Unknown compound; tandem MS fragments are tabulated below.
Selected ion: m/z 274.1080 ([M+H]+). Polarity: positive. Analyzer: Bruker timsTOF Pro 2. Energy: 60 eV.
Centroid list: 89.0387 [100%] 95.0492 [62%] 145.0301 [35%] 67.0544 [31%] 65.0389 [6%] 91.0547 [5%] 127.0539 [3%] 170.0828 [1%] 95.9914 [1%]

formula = C15H15NO4
groups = carboxylic acid, amide, benzene ring, furan
name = (1R,2S)-2-(1-benzofuran-2-amido)cyclopentane-1-carboxylic acid
smiles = O=C(NC1CCCC1C(=O)O)c1cc2ccccc2o1
